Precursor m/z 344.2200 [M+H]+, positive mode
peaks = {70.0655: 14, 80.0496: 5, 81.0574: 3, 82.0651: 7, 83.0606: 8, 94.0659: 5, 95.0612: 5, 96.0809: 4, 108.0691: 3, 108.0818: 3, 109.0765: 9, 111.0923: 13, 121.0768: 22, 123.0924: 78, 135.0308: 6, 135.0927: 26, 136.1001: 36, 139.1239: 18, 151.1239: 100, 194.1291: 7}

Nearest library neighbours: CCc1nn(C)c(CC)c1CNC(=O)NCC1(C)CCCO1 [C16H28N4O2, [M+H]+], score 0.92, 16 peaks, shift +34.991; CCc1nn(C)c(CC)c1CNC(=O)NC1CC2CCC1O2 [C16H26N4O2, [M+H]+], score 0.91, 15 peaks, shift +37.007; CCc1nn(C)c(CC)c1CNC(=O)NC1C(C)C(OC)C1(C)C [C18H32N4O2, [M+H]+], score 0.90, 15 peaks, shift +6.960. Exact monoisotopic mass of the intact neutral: 343.2121. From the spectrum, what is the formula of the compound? C17H25N7O. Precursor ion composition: C17H26N7O+. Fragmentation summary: 151.1239 C9H15N2+; 139.1239 C8H15N2+; 136.1001 C8H12N2+; 135.0927 C8H11N2+; 123.0924 C7H11N2+; 121.0768 C7H9N2+; 111.0923 C6H11N2+; 109.0765 C6H9N2+. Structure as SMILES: CCc1nn(C)c(CC)c1CNC(=O)Nc1nn(C(C)C)cc1C#N. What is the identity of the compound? 1-[4-cyano-1-(propan-2-yl)-1H-pyrazol-3-yl]-3-[(3,5-diethyl-1-methyl-1H-pyrazol-4-yl)methyl]urea. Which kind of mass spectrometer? Bruker timsTOF Pro 2. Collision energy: 60 eV. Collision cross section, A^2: 185.3.
